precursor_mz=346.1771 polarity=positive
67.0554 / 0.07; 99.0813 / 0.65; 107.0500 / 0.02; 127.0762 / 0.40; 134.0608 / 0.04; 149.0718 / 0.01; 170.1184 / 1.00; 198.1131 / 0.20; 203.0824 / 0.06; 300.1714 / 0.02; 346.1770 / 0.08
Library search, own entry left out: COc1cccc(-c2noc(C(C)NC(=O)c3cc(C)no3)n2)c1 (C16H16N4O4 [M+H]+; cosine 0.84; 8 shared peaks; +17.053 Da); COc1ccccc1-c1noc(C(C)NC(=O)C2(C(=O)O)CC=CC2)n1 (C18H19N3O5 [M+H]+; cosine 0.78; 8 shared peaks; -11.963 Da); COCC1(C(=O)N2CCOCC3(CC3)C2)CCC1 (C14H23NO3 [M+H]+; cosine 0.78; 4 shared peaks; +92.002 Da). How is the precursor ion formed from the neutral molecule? [M+H]+. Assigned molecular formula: C18H23N3O4. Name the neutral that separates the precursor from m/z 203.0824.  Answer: C7H13NO2. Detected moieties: amide, methoxy, benzene ring. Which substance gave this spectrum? 1-(methoxymethyl)-N-{1-[3-(2-methoxyphenyl)-1,2,4-oxadiazol-5-yl]ethyl}cyclobutane-1-carboxamide. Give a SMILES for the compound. COCC1(C(=O)NC(C)c2nc(-c3ccccc3OC)no2)CCC1. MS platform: Bruker timsTOF Pro 2. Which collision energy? stepped 20/40/60 eV. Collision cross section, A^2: 179.5.
